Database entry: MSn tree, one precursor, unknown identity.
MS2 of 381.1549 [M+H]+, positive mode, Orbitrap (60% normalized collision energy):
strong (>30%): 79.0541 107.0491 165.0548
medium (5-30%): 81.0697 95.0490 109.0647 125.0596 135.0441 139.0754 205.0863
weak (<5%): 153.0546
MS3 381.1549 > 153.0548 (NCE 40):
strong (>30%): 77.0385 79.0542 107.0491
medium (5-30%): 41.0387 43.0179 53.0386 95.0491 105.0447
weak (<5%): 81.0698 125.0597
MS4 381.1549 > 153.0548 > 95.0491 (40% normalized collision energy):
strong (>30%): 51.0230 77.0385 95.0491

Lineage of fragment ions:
C19H25O8+ -(C11H16O5)-> C8H9O3+ -(C2H2O2)-> C6H7O+
- Suggest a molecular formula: C19H24O8
- Chemotaxonomic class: Benzenoids > Benzene and substituted derivatives > Benzoic acids and derivatives
- Structure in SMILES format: COC(=O)c1c(C)cc(OC2=C(C)C(=O)C(O)C(C)(OC)C2O)c(C)c1O
